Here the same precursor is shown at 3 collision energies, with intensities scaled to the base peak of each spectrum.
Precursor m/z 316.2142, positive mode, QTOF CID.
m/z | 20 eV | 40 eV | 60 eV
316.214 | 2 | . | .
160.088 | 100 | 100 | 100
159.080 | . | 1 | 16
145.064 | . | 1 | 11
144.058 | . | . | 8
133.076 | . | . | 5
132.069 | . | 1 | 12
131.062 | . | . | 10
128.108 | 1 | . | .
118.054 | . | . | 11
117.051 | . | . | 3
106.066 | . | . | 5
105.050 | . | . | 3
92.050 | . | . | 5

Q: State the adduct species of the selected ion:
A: [M+H]+
Q: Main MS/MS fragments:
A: 160.088 C9H10N3+, 131.062 C8H7N2+
Q: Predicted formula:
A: C17H25N5O
Q: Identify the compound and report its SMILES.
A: Cc1nn(C)c2ncc(CNCC3CN(C4CC4)CCO3)cc12
